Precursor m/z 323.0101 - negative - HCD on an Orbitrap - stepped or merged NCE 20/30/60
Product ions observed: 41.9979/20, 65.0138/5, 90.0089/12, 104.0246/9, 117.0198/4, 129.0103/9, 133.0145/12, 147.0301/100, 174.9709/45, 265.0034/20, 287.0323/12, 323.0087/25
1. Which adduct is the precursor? [M-H]-
2. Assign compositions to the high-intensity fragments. 287.0323 C13H8ClN4O2-; 265.0034 C11H7Cl2N4-; 147.0301 C6H3N4O-; 133.0145 C5HN4O-; 104.0246 C5H2N3-; 90.0089 C4N3-; 65.0138 C3HN2-; 41.9979 CNO-
3. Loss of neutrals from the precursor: ClH (hydrogen chloride) to 287.0323
4. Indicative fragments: 41.9979 = cyanate
5. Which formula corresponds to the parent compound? C13H10Cl2N4O2
6. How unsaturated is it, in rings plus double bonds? 10
7. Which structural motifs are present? amide; nitrile; benzene ring; pyrazole; aryl chloride
8. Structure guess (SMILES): Cc1cc(Cl)cc(Cl)c1OCC(=O)Nc1[nH]ncc1C#N
